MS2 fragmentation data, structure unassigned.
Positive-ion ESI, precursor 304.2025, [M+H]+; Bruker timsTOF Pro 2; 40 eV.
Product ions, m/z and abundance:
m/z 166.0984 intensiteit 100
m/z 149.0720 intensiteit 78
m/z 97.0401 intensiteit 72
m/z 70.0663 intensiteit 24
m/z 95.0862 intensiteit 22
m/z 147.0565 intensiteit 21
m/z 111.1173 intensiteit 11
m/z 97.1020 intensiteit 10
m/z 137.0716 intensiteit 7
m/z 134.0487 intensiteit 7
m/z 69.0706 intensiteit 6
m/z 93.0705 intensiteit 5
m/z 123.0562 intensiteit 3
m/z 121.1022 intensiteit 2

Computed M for [M+H]+: 304.2025 - 1.0073 = 303.1952
Within 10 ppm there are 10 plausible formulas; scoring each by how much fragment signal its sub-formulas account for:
C17H25N3O2 +1.8 ppm, 93%
C14H26FN3O3 -2.0 ppm, 35%
C12H26ClN7 +4.6 ppm, 44%
C10H22FN9O +6.9 ppm, 65%
C14H29N3O2S -9.3 ppm, 35%
Fragment-based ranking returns C17H25N3O2; error = +1.8 ppm, RDBE = 7.
Product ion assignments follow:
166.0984 C8H12N3O+, loss of C9H14O
149.0720 C8H9N2O+, loss of C9H17NO
97.0401 C4H5N2O+, loss of C13H21NO
95.0862 C7H11+, loss of C10H15N3O2
70.0663 C4H8N+, loss of C13H18N2O2; pyrrolinium (proline/pyrrolidine immonium)
Substructure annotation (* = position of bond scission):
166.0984 *N1CCCC1c1ccc(O)nn1
149.0720 *CCCC(*)c1ccc(O)nn1
97.0401 *c1ccc(O)nn1
95.0862 *C1CCCCC1C
So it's CC1CCCCC1CC(=O)N1CCCC1c1ccc(O)nn1, which fits C17H25N3O2.
